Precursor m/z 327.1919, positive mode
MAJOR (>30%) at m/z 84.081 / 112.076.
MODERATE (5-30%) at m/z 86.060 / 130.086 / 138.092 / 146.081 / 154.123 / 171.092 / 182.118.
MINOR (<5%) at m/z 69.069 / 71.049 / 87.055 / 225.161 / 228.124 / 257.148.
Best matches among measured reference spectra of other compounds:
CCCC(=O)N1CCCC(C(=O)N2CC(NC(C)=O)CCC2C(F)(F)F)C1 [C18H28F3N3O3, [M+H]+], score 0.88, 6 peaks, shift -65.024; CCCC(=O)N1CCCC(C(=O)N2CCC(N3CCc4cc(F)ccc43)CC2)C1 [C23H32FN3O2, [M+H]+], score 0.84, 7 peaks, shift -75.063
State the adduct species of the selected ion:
[M+H]+
Neutral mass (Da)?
326.1842
Formulas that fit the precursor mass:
C9H26N8O3S (-0.7 ppm), C16H26N2O5 (+1.4 ppm), C14H31FN2OS2 (-4.8 ppm), C14H23FN6O2 (-6.2 ppm), C14H25F3N2O3 (+8.9 ppm); 31 CHNOPSFCl formulas within 10 ppm
Provide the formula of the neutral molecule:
C16H26N2O5
Fragment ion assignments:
182.118 C10H16NO2+; 154.123 C9H16NO+; 146.081 C6H12NO3+; 112.076 C6H10NO+; 84.081 C5H10N+
Marker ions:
84.081 = tetrahydropyridinium (piperidine type)
Structure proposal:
CCCC(=O)N1CCCC(C(=O)N2CCOCC2CC(=O)O)C1
Instrument:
Bruker timsTOF Pro 2
Which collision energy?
40 eV
Collision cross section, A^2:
174.6
